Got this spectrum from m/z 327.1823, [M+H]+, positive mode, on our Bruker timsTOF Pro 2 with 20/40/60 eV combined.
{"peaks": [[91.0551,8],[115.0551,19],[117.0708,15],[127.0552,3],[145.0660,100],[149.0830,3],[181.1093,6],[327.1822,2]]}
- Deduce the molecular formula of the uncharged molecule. C18H22N4O2
- What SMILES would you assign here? COC1CC(c2nc(C)n[nH]2)N(CC2=Cc3ccccc3OC2)C1
- Proper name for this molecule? 5-[(2S,4R)-1-[(2H-chromen-3-yl)methyl]-4-methoxypyrrolidin-2-yl]-3-methyl-1H-1,2,4-triazole
